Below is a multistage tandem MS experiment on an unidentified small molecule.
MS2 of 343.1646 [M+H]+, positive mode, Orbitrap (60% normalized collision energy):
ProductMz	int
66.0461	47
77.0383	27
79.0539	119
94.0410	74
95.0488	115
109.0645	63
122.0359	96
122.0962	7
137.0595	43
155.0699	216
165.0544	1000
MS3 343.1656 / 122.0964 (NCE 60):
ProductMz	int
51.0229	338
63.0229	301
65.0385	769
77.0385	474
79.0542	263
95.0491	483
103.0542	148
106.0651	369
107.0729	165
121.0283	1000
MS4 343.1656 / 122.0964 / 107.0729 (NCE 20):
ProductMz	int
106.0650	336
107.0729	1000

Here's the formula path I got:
C19H23N2O4+, minus C11H11NO4 gives C8H12N+, minus CH3 gives C7H9N+
formula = C19H22N2O4
smiles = COc1ccc(C(=O)NCC(=O)Nc2cc(C)cc(C)c2)cc1OC
